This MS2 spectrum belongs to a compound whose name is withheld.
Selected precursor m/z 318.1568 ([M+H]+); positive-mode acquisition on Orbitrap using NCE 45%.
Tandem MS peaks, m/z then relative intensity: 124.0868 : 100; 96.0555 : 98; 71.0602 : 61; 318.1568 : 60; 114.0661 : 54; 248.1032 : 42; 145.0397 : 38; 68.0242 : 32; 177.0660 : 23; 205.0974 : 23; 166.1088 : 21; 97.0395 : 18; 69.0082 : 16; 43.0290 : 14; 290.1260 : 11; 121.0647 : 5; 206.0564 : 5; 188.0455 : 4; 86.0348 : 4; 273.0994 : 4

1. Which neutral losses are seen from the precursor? C2H4 (ethylene) to 290.1260; C2H7N (dimethylamine or ethylamine) to 273.0994
2. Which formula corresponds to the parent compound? C15H19N5O3
3. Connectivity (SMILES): CCNc1nc(NCC)nc(Oc2ccc(C(=O)OC)cc2)n1
